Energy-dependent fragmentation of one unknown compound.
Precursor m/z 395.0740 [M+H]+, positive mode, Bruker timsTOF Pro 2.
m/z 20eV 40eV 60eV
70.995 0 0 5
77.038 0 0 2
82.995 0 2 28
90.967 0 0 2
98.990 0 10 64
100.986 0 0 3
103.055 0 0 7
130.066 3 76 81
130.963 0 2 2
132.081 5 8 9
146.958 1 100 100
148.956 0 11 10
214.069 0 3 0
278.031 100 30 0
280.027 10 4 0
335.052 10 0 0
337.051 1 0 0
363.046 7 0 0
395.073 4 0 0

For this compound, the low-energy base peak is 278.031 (C13H12NO2S2+) and the high-energy base peak is 146.958 (C4H3O2S2+).
What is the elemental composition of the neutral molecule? C17H18N2O5S2
Output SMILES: COC(=O)CNC(=O)C1Cc2ccccc2CN1S(=O)(=O)c1cccs1
